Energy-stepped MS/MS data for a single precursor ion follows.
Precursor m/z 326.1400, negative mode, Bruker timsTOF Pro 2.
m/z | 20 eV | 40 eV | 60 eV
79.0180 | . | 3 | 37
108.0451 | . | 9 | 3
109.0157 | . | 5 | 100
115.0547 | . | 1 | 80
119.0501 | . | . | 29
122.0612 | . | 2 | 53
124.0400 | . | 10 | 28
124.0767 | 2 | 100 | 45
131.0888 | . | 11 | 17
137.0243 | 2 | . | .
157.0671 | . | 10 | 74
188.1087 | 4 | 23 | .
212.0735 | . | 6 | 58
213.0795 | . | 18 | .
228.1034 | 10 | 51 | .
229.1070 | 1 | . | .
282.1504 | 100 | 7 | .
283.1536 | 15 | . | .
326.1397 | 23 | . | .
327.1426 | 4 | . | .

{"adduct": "[M-H]-", "formula": "C19H21NO4", "smiles": "Cc1ccccc1C1CC1C(=O)N(C)Cc1cc(C(=O)O)c(C)o1"}
